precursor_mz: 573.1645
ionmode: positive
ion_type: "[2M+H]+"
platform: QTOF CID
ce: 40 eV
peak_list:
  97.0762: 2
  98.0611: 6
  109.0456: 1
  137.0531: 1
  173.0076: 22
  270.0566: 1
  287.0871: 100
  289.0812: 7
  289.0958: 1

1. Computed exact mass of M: 286.0787
2. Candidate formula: C12H15FN2O3S
3. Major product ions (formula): 98.0611 C5H8NO+
4. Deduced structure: Cc1cc(S(=O)(=O)NC2CCC(=O)NC2)ccc1F
